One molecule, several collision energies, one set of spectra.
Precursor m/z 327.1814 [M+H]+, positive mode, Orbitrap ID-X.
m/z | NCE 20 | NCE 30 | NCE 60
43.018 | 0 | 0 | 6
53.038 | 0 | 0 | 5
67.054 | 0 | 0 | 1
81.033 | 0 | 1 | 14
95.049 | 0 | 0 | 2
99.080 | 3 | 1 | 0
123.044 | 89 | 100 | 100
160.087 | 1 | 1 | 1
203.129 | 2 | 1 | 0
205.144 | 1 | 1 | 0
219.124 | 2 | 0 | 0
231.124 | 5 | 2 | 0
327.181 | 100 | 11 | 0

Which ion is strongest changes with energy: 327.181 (C18H23N4O2+) at the low end, 123.044 (C7H7O2+) at the high end.
- Assign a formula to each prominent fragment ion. 123.044 C7H7O2+; 81.033 C5H5O+
- MolecularFormula: C18H22N4O2
- Identify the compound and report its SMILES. Cc1ccnc(N2CC3CN(C(=O)c4cc(C)oc4C)CC3C2)n1
